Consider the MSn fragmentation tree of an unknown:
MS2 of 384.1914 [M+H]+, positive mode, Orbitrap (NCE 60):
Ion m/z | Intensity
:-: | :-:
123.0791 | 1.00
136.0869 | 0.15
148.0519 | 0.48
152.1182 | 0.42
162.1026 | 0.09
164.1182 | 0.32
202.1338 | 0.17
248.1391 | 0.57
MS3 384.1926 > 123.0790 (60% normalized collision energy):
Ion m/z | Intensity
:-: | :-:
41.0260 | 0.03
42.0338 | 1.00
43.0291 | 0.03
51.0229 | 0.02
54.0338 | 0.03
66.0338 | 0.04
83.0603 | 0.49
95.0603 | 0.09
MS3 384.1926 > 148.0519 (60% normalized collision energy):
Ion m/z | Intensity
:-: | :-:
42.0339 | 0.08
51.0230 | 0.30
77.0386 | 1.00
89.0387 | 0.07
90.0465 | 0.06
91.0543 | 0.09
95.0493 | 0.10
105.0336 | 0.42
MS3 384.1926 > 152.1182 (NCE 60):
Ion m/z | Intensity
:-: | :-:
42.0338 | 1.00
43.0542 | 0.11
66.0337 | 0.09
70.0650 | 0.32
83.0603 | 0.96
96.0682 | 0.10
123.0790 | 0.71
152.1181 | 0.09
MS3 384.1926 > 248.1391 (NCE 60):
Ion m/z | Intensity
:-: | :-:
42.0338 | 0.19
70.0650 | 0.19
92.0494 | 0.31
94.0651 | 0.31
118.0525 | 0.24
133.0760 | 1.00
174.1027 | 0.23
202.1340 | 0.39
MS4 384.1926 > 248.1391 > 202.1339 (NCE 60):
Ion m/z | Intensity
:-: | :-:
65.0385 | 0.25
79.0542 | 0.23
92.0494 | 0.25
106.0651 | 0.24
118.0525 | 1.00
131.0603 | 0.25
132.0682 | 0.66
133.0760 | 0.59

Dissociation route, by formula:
C21H26N3O4+ -(C15H17O4)-> C6H9N3+
C21H26N3O4+ -(C12H18N3O2)-> C9H8O2+
C21H26N3O4+ -(C13H12O4)-> C8H14N3+
C21H26N3O4+ -(C8H8O2)-> C13H18N3O2+ -(CH2O2)-> C12H16N3+
1. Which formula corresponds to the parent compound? C21H25N3O4
2. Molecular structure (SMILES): CCCc1nc(C)cc(N2CC3c4cccc(OC)c4OCC3(C(=O)O)C2)n1
